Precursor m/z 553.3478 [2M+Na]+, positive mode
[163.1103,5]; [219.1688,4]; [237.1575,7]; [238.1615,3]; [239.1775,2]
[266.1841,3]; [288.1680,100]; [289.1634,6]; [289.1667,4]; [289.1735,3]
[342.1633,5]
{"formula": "C14H23N3O2", "precursor_ion": "C28H46N6NaO4+", "fragments": "288.1680 C14H23N3NaO2+", "smiles": "Cc1ncc(C(=O)N(C)C(CO)C(C)(C)C)c(C)n1", "instrument": "Bruker timsTOF Pro 2", "collision_energy": "40 eV", "ccs": "238.1"}
